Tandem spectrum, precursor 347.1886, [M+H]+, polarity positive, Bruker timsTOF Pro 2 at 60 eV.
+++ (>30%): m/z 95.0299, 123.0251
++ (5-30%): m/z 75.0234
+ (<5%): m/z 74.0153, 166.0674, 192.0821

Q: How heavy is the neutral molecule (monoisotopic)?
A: 346.1805
Q: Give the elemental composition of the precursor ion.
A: C18H24FN4O2+
Q: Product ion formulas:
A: 123.0251 C7H4FO+, 95.0299 C6H4F+, 75.0234 C6H3+
Q: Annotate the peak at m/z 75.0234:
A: C6H3+
Q: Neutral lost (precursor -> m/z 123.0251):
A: C11H20N4O
Q: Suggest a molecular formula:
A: C18H23FN4O2
Q: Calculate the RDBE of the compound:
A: 9
Q: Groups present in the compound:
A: amide; tertiary amine; benzene ring; piperazine; aryl fluoride
Q: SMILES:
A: CC(C)(C)c1nc(CN2CCN(C(=O)c3ccc(F)cc3)CC2)no1
